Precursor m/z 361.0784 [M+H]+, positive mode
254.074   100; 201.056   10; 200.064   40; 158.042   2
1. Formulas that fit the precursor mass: C16H16N4O2S2 (-1.0 ppm), C13H14F2N4O4S (+2.1 ppm), C16H8N8O3 (-2.3 ppm), C15H20O6S2 (+2.8 ppm); 141 CHNOPSFCl formulas within 10 ppm
2. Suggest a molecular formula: C13H14F2N4O4S
3. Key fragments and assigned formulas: 254.074 C11H10F2N3O2+, 200.064 C8H8F2N3O+
4. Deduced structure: CN1CCC(c2nc(-c3cc(OCC(F)F)ccn3)no2)S1(=O)=O
5. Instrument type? Bruker timsTOF Pro 2
6. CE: 40 eV
7. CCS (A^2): 183.9
